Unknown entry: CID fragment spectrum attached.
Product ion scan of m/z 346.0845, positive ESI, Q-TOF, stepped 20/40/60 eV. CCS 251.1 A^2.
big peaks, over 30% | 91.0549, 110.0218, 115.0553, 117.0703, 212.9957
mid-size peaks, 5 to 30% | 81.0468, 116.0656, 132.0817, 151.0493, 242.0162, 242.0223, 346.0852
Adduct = [M+H]+
Neutral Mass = 345.0759
Precursor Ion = C14H15F3N3O2S+
Formula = C14H14F3N3O2S
Rdbe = 8
Groups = sulfonamide; benzene ring; pyrazole; trifluoromethyl
Smiles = O=S(=O)(NCC1Cc2ccccc21)c1cnn(CC(F)(F)F)c1
Name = N-({bicyclo[4.2.0]octa-1,3,5-trien-7-yl}methyl)-1-(2,2,2-trifluoroethyl)-1H-pyrazole-4-sulfonamide
